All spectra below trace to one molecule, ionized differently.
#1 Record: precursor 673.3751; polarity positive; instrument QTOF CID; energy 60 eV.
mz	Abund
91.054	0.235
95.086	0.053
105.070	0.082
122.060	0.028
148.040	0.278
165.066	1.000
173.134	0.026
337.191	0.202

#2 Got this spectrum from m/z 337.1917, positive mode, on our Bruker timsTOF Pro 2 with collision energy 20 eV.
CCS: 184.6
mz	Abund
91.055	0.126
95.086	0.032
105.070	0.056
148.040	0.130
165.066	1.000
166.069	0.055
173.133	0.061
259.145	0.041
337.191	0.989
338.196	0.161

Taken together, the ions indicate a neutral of 336.1839 from 673.3751 as [2M+H]+; 336.1844 from 337.1917 as [M+H]+.
formula	C21H24N2O2
fragments	from the [2M+H]+ precursor, 337.191 C21H25N2O2+; 165.066 C8H9N2O2+; 148.040 C8H6NO2+; 105.070 C8H9+; 91.054 C7H7+
smiles	NC(=O)c1cccc(C(=O)NCC2(c3ccccc3)CCCCC2)c1
